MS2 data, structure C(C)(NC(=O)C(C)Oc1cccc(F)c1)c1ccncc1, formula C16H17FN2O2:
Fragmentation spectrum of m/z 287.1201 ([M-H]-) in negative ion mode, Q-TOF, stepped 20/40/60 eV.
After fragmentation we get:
78.035:3[C5H4N-] 91.019:8[C6H3O-] 111.025:100[C6H4FO-] 136.056:3[C8H7FN-] 215.099:17[C13H12FN2-]
